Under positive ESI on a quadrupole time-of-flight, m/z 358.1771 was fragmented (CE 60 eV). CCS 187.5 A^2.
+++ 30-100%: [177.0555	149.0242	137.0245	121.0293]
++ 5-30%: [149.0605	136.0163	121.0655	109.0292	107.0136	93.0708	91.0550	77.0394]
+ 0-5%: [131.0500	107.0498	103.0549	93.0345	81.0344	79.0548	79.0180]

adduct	[M+H]+
neutral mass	357.1689
fragments	177.0555 C10H9O3+; 149.0242 C8H5O3+; 137.0245 C7H5O3+; 121.0293 C7H5O2+; 107.0136 C6H3O2+
formula	C19H23N3O4
rdbe	10
smiles	Cc1nnc(C2CCCN(C(=O)c3ccc4c(c3)OCCCO4)C2C)o1
